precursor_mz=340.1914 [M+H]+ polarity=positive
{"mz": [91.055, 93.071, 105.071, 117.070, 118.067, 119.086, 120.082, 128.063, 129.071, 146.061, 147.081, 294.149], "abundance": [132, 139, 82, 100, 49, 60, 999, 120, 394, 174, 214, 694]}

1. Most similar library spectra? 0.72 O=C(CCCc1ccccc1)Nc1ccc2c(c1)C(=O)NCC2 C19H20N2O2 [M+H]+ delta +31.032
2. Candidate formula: C21H25NO3
3. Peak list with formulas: 294.149 C19H20NO2+, 129.071 C10H9+, 120.082 C8H10N+
4. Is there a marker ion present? 91.055 = benzyl/tropylium
5. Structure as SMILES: CCOCc1ccccc1CNC(=O)C1(O)CCc2ccccc2C1
6. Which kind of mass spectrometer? Bruker timsTOF Pro 2
7. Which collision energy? 20/40/60 eV combined
8. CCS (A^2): 182.5
